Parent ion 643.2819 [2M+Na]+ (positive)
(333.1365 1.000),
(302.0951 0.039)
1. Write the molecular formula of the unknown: C14H22N4O2S
2. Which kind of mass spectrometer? Bruker timsTOF Pro 2
3. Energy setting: 40 eV
4. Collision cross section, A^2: 228.0
